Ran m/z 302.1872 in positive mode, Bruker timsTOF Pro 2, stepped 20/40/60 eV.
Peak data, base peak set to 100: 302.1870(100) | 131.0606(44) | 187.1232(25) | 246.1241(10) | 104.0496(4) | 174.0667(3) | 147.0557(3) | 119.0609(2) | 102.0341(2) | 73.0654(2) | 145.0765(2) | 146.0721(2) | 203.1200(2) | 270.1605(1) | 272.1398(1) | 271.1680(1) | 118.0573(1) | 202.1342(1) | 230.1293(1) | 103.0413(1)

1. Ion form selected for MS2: [M+H]+
2. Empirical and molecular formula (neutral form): C17H23N3O2
3. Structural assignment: COC(C)(C)c1nc(-c2ccc(N3CCCCC3)cc2)no1
4. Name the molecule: 1-{4-[5-(2-methoxypropan-2-yl)-1,2,4-oxadiazol-3-yl]phenyl}piperidine
